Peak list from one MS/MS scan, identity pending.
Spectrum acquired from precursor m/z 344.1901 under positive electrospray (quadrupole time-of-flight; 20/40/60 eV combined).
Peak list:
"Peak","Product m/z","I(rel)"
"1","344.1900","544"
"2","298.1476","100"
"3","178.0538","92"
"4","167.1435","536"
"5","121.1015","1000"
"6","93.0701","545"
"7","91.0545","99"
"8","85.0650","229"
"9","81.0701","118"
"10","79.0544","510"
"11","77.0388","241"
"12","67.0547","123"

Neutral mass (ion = [M+H]+): 344.1901 - 1.0073 = 343.1828 Da.
Formula: C17H29NO4S, +3.2 ppm, RDBE 4 (one of 35 candidates at 10 ppm).
Explained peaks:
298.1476 C15H24NO3S+, loss of ethanol (C2H6O)
167.1435 C11H19O+, loss of C6H11NO3S
121.1015 C9H13+, loss of C8H17NO4S
93.0701 C7H9+, loss of C10H21NO4S
85.0650 C5H9O+, loss of C12H21NO3S
81.0701 C6H9+, loss of C11H21NO4S
79.0544 C6H7+, loss of C11H23NO4S
77.0388 C6H5+, loss of C11H25NO4S
67.0547 C5H7+, loss of C12H23NO4S
Annotation: CCOC1CC(N(C)C(=O)C2CCS(=O)(=O)C2)C12CCCCC2, C17H29NO4S
